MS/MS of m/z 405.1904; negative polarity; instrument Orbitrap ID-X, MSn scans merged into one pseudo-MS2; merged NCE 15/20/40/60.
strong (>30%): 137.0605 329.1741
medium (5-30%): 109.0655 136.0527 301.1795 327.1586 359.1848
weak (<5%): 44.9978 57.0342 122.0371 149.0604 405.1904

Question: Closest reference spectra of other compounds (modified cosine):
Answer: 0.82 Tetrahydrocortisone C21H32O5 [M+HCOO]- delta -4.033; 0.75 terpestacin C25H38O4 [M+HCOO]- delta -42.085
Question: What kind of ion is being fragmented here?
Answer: [M+HCOO]-
Question: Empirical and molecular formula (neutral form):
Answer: C21H28O5
Question: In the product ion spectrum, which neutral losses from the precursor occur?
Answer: CH2O2 (formic acid from the adduct) to 359.1848
Question: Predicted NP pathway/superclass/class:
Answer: Terpenoids; Steroids
Question: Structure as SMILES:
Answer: CC12CCC(=O)C=C1CCC1C2C(=O)CC2(C)C1CCC2(O)C(=O)CO
Question: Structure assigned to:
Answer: cortisone
Question: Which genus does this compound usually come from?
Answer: Homo
